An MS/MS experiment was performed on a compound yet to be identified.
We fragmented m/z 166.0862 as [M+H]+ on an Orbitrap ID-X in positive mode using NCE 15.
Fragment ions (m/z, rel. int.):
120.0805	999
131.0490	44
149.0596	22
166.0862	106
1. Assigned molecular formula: C9H11NO2
2. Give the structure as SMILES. NC(Cc1ccccc1)C(=O)O
3. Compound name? L-phenylalanine
4. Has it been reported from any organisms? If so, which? Caenorhabditis elegans, Escherichia coli and others
